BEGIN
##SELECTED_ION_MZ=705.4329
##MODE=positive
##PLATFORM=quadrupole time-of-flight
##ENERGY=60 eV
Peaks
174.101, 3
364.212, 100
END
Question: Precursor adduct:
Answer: [2M+Na]+
Question: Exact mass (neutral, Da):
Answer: 341.2216
Question: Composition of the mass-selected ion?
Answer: C38H54N10NaO2+
Question: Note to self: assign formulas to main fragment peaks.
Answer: 364.212 C19H27N5NaO+
Question: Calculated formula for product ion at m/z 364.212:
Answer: C19H27N5NaO+
Question: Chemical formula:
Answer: C19H27N5O
Question: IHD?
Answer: 9
Question: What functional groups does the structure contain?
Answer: aniline nitrogen; urea; benzene ring; pyrazole
Question: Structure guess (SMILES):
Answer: CC(C)Nc1cccc(CNC(=O)N2CCCc3c(cnn3C)C2)c1
